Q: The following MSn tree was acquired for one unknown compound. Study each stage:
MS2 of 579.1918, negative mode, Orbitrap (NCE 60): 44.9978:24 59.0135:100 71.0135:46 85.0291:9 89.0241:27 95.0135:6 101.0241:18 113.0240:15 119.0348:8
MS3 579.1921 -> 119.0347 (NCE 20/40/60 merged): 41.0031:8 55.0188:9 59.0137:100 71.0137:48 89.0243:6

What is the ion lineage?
C24H35O16- -(C20H28O12)-> C4H7O4-
What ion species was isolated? [M+HCOO]-
Which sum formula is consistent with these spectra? C23H34O14
Exam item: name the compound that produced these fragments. Isosyringinoside
SMILES: COc1cc(C=CCOC2OC(CO)C(O)C(O)C2O)cc(OC)c1OC1OC(CO)C(O)C(O)C1O
